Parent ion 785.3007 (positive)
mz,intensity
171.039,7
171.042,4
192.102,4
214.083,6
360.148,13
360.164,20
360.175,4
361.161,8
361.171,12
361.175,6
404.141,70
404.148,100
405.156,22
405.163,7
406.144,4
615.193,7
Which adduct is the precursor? [2M+Na]+. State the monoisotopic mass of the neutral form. 381.1576. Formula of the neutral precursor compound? C22H23NO5. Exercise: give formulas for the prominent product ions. 404.148 C22H23NNaO5+; 214.083 C11H13NNaO2+; 192.102 C11H14NO2+; 171.042 C9H8NaO2+. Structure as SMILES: COc1cc2c(cc1OC)C(CC(=O)O)N(C(=O)C1Cc3ccccc31)CC2. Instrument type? Bruker timsTOF Pro 2. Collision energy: 40 eV.
